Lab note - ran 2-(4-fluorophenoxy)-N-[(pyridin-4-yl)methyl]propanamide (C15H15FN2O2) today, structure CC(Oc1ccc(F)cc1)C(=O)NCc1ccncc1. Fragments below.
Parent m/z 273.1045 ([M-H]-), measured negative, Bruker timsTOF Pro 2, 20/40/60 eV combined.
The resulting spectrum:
S (30-100%): 201.0834 / 78.0348 [C5H4N-] / 111.0256 [C6H4FO-]
M (5-30%): 95.0300 [C6H4F-]
W (0-5%): 78.0388 / 202.0814 / 122.0412 [C7H5FN-]
Collision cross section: 162.2
